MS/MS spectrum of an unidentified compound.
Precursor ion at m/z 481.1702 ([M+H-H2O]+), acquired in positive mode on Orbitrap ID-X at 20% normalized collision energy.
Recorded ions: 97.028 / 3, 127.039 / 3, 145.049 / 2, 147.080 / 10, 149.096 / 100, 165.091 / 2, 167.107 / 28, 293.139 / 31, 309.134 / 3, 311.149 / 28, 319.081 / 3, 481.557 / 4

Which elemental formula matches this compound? C23H30O12. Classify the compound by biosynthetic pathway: Shikimates and Phenylpropanoids / Phenolic acids (C6-C1) / Gallotannins. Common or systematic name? cypellocarpin A. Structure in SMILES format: CC(C)(O)C1CC=C(C(=O)OCC2OC(Oc3cc(C(=O)O)cc(O)c3O)C(O)C(O)C2O)CC1.
